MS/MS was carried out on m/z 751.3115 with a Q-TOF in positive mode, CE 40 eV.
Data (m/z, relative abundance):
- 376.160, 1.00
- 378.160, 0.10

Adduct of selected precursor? [2M+H]+
Which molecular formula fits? C21H21N5S
What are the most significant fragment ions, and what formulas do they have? 376.160 C21H22N5S+
